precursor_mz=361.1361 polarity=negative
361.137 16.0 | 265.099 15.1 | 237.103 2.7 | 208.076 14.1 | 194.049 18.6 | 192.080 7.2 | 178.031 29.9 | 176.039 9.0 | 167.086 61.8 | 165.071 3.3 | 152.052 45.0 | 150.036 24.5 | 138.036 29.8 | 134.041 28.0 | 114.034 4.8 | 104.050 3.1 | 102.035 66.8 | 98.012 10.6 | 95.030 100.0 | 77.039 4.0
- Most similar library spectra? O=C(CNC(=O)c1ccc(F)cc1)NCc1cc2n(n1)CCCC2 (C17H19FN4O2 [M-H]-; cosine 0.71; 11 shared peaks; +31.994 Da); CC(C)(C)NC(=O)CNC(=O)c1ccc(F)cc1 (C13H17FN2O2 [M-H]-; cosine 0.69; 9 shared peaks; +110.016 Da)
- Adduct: [M-H]-
- What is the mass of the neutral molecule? 362.1431
- So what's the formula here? C22H19FN2O2
- Fragment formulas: 178.031 C9H5FNO2-; 167.086 C13H11-; 152.052 C8H7FNO-; 102.035 C7H4N-; 95.030 C6H4F-
- Unsaturation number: 14
- Inferred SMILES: O=C(CNC(=O)c1ccc(F)cc1)NC(c1ccccc1)c1ccccc1
- Instrument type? Bruker timsTOF Pro 2
- Collision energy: 40 eV
- Collision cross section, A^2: 189.9
